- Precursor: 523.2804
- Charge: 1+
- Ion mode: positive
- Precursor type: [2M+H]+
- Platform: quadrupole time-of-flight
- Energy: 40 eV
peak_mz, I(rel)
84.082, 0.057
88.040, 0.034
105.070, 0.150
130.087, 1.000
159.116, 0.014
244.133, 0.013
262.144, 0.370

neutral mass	261.1365
formula	C15H19NO3
groups	carboxylic acid; amide; benzene ring
smiles	Cc1ccc(CC(=O)N(CC(=O)O)C2CCC2)cc1
